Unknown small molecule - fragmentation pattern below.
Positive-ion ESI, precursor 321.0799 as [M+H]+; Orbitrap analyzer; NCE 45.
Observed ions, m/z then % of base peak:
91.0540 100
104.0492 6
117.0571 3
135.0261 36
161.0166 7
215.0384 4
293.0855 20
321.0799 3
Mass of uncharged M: 320.0732. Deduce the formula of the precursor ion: C17H13N4OS+. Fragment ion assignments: 293.0855 C16H13N4S+, 215.0384 C10H7N4S+, 91.0540 C7H7+. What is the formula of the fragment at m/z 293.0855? C16H13N4S+. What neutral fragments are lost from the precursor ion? CO (carbon monoxide) to 293.0855. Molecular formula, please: C17H12N4OS. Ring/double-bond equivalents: 14. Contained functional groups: benzene ring. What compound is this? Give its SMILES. O=c1c(-c2ccccc2)nnc2sc(Cc3ccccc3)nn12.
